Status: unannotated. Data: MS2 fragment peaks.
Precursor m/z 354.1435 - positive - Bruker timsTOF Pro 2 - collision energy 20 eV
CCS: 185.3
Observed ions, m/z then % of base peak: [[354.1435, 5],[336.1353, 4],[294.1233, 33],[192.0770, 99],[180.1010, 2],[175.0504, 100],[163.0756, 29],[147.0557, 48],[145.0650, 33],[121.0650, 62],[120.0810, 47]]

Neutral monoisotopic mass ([M+H]+): 354.1435 - 1.0073 = 353.1362 Da
There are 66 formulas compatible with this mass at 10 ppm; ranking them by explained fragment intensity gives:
C12H16FN9O3 +0.6 ppm, 100%
C19H19N3O4 -3.8 ppm, 100%
C15H15N9O2 +3.8 ppm, 100%
Coverage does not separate C19H19N3O4 from C15H15N9O2; the formula is C19H19N3O4 (-3.8 ppm, RDBE 12).
Sub-formulas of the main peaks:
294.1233 C17H16N3O2+, loss of acetic acid (C2H4O2)
192.0770 C9H10N3O2+, loss of C10H10O2
175.0504 C9H7N2O2+, loss of C10H13NO2
147.0557 C8H7N2O+, loss of C11H13NO3
145.0650 C10H9O+, loss of C9H11N3O3
121.0650 C8H9O+, loss of C11H11N3O3
120.0810 C8H10N+, loss of C11H10N2O4
Fragment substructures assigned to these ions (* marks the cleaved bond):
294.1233 *C(NC(=O)Cn1c(=O)[nH]c2ccccc21)c1ccccc1C
192.0770 *NC(=O)Cn1c(=O)[nH]c2ccccc21
175.0504 *C(=O)Cn1c(=O)[nH]c2ccccc21
147.0557 *Cn1c(=O)[nH]c2ccccc21
It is 3-(2-methylphenyl)-3-[2-(2-oxo-2,3-dihydro-1H-1,3-benzodiazol-1-yl)acetamido]propanoic acid, C19H19N3O4; SMILES string Cc1ccccc1C(CC(=O)O)NC(=O)Cn1c(=O)[nH]c2ccccc21.
Stereochemistry: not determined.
